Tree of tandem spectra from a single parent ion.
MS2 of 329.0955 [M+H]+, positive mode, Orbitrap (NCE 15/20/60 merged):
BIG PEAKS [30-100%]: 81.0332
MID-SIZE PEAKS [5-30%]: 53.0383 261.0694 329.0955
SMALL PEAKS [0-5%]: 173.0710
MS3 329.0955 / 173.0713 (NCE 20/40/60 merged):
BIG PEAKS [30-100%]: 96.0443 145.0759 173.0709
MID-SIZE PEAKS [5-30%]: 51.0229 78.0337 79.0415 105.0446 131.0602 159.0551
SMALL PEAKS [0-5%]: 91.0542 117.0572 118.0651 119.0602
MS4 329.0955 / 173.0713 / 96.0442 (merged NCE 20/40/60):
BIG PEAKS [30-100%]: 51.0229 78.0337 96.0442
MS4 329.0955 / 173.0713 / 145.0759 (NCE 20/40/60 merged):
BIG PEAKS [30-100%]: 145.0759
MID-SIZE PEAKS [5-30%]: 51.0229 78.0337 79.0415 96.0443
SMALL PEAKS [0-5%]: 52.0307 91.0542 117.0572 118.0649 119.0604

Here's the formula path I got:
C17H17N2O3S+, minus C7H8O2S gives C10H9N2O+, minus C5H3N gives C5H6NO+
C17H17N2O3S+, minus C7H8O2S gives C10H9N2O+, minus CO gives C9H9N2+
Which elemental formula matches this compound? C17H16N2O3S
What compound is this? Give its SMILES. Cc1ccc(S(=O)(=O)N(Cc2ccco2)c2ccccn2)cc1
